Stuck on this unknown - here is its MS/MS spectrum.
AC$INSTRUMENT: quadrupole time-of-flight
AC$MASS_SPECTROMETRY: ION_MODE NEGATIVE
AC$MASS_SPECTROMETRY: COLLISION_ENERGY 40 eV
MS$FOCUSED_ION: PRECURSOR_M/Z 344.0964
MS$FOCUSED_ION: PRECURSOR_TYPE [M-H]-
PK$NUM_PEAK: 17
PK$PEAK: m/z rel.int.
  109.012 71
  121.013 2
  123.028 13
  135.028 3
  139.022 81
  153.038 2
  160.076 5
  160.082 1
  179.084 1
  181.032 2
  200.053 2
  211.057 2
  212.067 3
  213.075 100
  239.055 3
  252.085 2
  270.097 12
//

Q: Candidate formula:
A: C18H19NO4S
Q: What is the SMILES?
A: c1c(C(=O)N(CC(=O)O)Cc2ccc(C)cc2)sc2c1COCC2
